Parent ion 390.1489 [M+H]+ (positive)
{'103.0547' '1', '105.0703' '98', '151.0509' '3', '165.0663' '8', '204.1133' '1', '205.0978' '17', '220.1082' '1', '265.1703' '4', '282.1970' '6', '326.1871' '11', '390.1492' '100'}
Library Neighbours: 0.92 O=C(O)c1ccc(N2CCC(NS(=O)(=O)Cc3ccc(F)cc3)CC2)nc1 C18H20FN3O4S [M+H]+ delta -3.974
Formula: C19H23N3O4S
Precursor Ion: C19H24N3O4S+
Fragments: 205.0978 C11H13N2O2+; 165.0663 C8H9N2O2+; 151.0509 C7H7N2O2+; 105.0703 C8H9+
Smiles: Cc1ccccc1CS(=O)(=O)NC1CCN(c2ccc(C(=O)O)cn2)CC1
Name: 6-{4-[(2-methylphenyl)methanesulfonamido]piperidin-1-yl}pyridine-3-carboxylic acid
Instrument: Bruker timsTOF Pro 2
Collision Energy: 20 eV
Ccs: 188.3
